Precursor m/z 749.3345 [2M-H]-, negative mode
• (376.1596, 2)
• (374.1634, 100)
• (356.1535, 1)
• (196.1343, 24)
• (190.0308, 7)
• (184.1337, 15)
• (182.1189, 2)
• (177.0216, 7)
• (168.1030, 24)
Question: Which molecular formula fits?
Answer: C20H26ClN3O2
Question: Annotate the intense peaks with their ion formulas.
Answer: 374.1634 C20H25ClN3O2-; 196.1343 C11H18NO2-; 184.1337 C10H18NO2-; 168.1030 C9H14NO2-
Question: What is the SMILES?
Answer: C(C1CCC(C(=O)O)CC1)N(CC)Cc1c[nH]nc1-c1cccc(Cl)c1
Question: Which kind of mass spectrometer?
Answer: Bruker timsTOF Pro 2
Question: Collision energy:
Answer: 60 eV
Question: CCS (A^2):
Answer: 278.9
